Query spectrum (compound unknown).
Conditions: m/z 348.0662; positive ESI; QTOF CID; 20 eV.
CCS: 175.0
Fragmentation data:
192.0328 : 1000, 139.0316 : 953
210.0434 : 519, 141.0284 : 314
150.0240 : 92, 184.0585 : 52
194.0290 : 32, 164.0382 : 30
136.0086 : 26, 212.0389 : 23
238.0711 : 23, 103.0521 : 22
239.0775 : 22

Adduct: [M+H]+
Neutral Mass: 347.0594
Precursor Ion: C14H19ClNO5S+
Fragments: 210.0434 C6H12NO5S+, 192.0328 C6H10NO4S+, 139.0316 C8H8Cl+
Formula: C14H18ClNO5S
Rdbe: 6
Groups: carboxylic acid; amide; benzene ring; aryl chloride
Smiles: c1cc(C(C)N(C)C(=O)CS(=O)(=O)C(C)C(=O)O)ccc1Cl
